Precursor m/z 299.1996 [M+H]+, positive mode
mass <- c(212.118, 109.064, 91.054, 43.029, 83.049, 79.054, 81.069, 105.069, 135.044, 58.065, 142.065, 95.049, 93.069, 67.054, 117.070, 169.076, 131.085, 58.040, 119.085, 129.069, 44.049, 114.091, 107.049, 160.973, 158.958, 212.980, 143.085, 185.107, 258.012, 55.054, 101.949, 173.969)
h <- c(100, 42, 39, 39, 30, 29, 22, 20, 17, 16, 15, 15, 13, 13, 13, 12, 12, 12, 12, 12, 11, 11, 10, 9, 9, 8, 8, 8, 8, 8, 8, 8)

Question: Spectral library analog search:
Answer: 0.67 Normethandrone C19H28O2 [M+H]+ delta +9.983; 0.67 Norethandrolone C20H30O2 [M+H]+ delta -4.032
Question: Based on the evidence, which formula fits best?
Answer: C20H26O2
Question: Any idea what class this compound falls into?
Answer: Lipids and lipid-like molecules > Steroids and steroid derivatives > Estrane steroids
Question: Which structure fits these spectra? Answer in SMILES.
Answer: C12CCC(O)(C#C)C1(C)CCC1C3CCC(=O)C=C3CCC12
Question: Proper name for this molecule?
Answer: norethindrone
Question: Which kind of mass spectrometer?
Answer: Orbitrap ID-X
Question: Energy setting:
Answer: NCE 60
